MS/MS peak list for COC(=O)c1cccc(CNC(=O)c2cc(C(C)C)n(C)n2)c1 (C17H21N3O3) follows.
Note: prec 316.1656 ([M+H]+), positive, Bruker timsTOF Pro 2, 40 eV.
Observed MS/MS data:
LARGE (over 30%) at m/z 151.087 [C8H11N2O+].
MEDIUM (5 to 30%) at m/z 91.055 [C7H7+]; 119.049 [C8H7O+]; 136.063 [C7H8N2O+]; 149.060 [C9H9O2+].
SMALL (up to 5%) at m/z 108.069 [C6H8N2+].
